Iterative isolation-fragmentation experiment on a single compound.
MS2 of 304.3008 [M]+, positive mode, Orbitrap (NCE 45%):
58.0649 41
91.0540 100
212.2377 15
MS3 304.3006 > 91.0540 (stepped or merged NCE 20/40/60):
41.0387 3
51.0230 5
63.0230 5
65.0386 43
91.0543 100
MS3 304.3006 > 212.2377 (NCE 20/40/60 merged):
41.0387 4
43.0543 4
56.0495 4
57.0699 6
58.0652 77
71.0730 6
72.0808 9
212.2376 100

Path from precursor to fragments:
C21H38N+ -(C14H31N)-> C7H7+
C21H38N+ -(C7H8)-> C14H30N+
What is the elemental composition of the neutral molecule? C21H38N+
Which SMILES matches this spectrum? CCCCCCCCCCCC[N+](C)(C)Cc1ccccc1
Proper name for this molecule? Benzododecinium
